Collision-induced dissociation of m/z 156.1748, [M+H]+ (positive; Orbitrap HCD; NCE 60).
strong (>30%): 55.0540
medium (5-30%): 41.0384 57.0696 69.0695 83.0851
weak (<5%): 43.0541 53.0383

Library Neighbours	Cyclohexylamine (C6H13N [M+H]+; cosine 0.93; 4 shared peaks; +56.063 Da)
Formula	C10H21N
Smiles	CC1CCC(C(C)C)C(N)C1
